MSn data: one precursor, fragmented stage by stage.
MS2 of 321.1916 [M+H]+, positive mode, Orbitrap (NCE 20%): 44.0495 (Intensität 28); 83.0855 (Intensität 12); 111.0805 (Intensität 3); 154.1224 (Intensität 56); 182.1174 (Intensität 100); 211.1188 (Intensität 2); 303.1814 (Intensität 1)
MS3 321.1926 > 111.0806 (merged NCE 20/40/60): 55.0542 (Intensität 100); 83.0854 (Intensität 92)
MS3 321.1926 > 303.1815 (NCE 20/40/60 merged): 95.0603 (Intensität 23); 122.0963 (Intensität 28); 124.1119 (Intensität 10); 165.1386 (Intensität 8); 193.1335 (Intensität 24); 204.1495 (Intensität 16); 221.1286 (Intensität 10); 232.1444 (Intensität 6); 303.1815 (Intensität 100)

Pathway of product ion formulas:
C16H25N4O3+ -(C9H14N4O2)-> C7H11O+
C16H25N4O3+ -(H2O)-> C16H23N4O2+
Formula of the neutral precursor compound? C16H24N4O3
Assigned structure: CC(NC(=O)C1CCCCC1)C(=O)NCc1nc(C2CC2)no1
